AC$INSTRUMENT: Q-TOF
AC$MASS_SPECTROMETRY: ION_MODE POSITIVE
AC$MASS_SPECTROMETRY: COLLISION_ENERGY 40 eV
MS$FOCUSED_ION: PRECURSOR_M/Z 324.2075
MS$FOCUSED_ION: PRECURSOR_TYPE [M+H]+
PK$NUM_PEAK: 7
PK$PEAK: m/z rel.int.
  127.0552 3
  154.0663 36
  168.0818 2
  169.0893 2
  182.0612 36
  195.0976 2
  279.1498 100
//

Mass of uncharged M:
323.1998
Formula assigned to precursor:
C20H26N3O+
What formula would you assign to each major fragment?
279.1498 C18H19N2O+, 182.0612 C12H8NO+, 154.0663 C11H8N+
Any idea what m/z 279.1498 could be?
C18H19N2O+
Detected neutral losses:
C2H7N (dimethylamine or ethylamine) to 279.1498
Proposed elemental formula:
C20H25N3O
Sum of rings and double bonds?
10
Q: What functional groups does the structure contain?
amide, tertiary amine, benzene ring, pyridine, piperidine
What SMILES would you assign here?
c1ccccc1-c1cncc(C(=O)N2CCCCC2CN(C)C)c1
